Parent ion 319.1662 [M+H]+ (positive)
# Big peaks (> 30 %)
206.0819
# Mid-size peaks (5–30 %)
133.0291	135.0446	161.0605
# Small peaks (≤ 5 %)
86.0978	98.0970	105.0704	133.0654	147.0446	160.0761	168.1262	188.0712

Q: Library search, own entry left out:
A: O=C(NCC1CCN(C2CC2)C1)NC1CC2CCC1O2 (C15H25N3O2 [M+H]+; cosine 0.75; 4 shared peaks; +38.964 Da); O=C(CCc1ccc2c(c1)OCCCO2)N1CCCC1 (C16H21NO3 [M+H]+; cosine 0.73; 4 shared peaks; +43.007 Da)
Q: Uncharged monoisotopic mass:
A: 318.1580
Q: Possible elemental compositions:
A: C8H24FN6O4P (+2.7 ppm), C17H22N2O4 (+3.0 ppm), C14H26N2O4S (-7.6 ppm); 35 CHNOPSFCl formulas within 10 ppm
Q: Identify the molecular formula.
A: C17H22N2O4
Q: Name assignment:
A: 4-[2-oxo-2-(piperidin-1-yl)ethyl]-2,3,4,5-tetrahydro-1,4-benzoxazepine-9-carboxylic acid
Q: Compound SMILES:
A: O=C(O)c1cccc2c1OCCN(CC(=O)N1CCCCC1)C2
Q: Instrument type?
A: Bruker timsTOF Pro 2
Q: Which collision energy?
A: 40 eV
Q: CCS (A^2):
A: 177.2
